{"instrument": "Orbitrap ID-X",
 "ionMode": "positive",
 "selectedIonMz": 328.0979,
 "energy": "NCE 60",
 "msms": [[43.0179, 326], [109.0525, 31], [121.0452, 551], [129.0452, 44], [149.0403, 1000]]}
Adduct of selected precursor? [M+H]+. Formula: C18H14FNO4. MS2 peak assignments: 149.0403 C9H6FO+; 121.0452 C8H6F+; 109.0525 C6H7NO+; 43.0179 C2H3O+. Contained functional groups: lactam, ketone, phenol, benzene ring, aryl fluoride. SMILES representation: CC(=O)C1=C(O)C(=O)N(c2ccc(O)cc2)C1c1cccc(F)c1. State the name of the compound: 4-acetyl-5-(3-fluorophenyl)-3-hydroxy-1-(4-hydroxyphenyl)-1,5-dihydro-2H-pyrrol-2-one.
